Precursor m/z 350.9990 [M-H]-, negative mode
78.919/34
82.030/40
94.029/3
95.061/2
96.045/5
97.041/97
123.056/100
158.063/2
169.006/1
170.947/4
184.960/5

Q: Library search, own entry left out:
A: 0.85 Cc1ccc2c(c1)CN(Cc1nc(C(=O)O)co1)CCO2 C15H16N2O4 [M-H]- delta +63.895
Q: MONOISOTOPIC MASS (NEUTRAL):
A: 352.0059
Q: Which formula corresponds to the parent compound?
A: C14H13BrN2O4
Q: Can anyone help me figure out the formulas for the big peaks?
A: 184.960 C7H6BrO-, 123.056 C6H7N2O-, 97.041 C4H5N2O-, 82.030 C4H4NO-, 78.919 Br-
Q: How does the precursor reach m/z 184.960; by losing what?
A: C7H6N2O3
Q: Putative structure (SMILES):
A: O=C(O)c1coc(CN2CCOc3cc(Br)ccc3C2)n1
Q: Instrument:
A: Bruker timsTOF Pro 2
Q: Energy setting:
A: 40 eV
Q: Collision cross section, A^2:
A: 180.7
